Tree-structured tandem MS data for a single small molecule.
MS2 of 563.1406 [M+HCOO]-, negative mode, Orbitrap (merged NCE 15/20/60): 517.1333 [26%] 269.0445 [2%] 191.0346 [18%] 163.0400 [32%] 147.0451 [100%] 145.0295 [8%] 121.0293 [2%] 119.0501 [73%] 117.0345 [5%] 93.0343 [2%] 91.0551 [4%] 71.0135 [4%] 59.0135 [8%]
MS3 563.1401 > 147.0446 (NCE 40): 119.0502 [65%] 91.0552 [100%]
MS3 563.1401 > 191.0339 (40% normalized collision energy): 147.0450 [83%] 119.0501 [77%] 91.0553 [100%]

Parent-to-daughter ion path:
C26H27O14- -(C17H20O12)-> C9H7O2-
C26H27O14- -(C16H20O10)-> C10H7O4-
1. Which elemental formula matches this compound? C25H26O12
2. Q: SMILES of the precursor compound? c1(O)ccc(C=CC(=O)OCC2=CC3OC(=O)C4=COC(OC5OC(CO)C(O)C(O)C5O)C2C43)cc1
3. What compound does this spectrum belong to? 10-O-Coumaroyl-10-O-deacetylasperuloside
